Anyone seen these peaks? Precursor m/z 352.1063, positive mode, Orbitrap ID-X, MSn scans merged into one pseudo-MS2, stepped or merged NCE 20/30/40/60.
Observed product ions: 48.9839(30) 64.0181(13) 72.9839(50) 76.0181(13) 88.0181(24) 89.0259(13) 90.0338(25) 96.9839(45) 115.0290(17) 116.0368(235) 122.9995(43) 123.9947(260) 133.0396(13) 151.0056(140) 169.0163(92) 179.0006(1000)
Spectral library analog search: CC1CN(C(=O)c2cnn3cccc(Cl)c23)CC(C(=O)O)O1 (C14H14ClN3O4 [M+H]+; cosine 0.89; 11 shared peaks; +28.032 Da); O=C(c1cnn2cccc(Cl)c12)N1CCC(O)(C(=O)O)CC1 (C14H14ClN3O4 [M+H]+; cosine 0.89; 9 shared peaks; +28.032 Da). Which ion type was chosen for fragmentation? [M+H]+. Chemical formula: C16H18ClN3O4. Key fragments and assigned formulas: 179.0006 C8H4ClN2O+, 151.0056 C7H4ClN2+, 116.0368 C7H4N2+. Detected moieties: carboxylic acid; amide; pyridine; pyrazole; aryl chloride. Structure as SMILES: O=C(O)CCN(CC1CCCO1)C(=O)c1cnn2cccc(Cl)c12.
